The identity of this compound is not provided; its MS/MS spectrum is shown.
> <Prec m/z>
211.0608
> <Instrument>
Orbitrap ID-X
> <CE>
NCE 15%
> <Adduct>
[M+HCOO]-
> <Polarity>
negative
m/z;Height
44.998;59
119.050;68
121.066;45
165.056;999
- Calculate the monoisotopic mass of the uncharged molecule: 166.0630
- Elemental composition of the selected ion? C10H11O5-
- Peak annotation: 165.056 C9H9O3-; 121.066 C8H9O-; 119.050 C8H7O-; 44.998 CHO2-
- Annotation, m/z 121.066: C8H9O-
- What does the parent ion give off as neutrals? CH2O2 (formic acid from the adduct) to 165.056
- Assigned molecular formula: C9H10O3
- What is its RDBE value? 5
- Compound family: Phenylpropanoids and polyketides > Phenylpropanoic acids
- Functional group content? carboxylic acid, phenol, benzene ring
- Assigned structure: C(CC(=O)O)c1cccc(O)c1
